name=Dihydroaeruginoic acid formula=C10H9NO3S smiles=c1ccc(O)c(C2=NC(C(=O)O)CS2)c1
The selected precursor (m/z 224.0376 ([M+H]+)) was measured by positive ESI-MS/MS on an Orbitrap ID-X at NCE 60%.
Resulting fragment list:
[57.9869,3] (C2H2S+) / [58.9947,100] (C2H3S+) / [65.0383,4] (C5H5+) / [86.9895,3] (C3H3OS+) / [92.0491,12] (C6H6N+) / [120.0440,42] (C7H6NO+) / [150.0368,9] (C8H8NS+) / [178.0318,12] (C9H8NOS+)
